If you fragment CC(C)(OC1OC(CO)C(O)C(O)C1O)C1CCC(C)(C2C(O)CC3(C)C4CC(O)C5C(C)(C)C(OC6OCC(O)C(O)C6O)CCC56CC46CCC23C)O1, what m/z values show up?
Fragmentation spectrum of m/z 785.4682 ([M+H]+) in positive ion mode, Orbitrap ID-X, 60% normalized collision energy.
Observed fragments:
strong (>30%): 67.0542 71.0491 81.0700 95.0856 105.0701 107.0856 109.1014 119.0858 121.1014 123.1170 125.0963 133.1015 145.1016 147.1172 159.1172 185.1333
